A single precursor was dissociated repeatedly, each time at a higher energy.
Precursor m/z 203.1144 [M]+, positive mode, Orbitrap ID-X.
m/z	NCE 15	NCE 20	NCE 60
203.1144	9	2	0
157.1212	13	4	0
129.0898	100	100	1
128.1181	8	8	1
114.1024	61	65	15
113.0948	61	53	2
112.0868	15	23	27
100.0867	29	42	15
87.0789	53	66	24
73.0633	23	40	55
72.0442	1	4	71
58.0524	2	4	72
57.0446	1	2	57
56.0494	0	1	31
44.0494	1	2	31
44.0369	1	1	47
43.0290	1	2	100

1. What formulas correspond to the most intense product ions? 157.1212 C7H15N3O+; 129.0898 C5H11N3O+; 114.1024 C5H12N3+; 113.0948 C5H11N3+; 112.0868 C5H10N3+; 100.0867 C4H10N3+; 87.0789 C3H9N3+; 73.0633 C2H7N3+
2. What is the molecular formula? C7H15N4O3+
3. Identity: (+)-Dinotefuran
4. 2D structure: CN=C(NCC1CCOC1)N[N+](=O)O
